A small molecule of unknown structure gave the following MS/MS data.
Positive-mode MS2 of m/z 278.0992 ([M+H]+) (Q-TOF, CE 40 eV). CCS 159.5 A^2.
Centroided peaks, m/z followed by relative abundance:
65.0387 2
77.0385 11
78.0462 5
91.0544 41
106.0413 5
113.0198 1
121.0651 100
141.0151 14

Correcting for [M+H]+, the parent compound comes out at 278.0992 - 1.0073 = 277.0919 Da.
Taking C15H13F2NO2 from the 26 candidates at 10 ppm (+1.8 ppm error, RDBE 9).
The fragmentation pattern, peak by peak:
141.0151 C7H3F2O+, loss of C8H11NO
121.0651 C8H9O+, loss of C7H5F2NO
106.0413 C7H6O+, loss of C8H8F2NO
91.0544 C7H7+, loss of C8H7F2NO2; benzyl/tropylium
78.0462 C6H6+, loss of C9H8F2NO2
77.0385 C6H5+, loss of C9H9F2NO2; phenyl
Fragment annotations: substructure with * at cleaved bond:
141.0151 *C(=O)c1cc(F)ccc1F
121.0651 *Cc1cccc(OC)c1
106.0413 *c1cccc(OC)c1
91.0544 *Cc1cccc(*)c1
Assigned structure Fc1ccc(F)c(C(=O)NCc2cccc(OC)c2)c1; molecular formula C15H13F2NO2.
